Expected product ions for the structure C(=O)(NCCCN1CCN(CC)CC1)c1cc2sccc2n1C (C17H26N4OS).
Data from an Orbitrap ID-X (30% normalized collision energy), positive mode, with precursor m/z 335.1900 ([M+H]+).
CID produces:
LARGE	221.074; 198.160; 335.189
MEDIUM	164.016
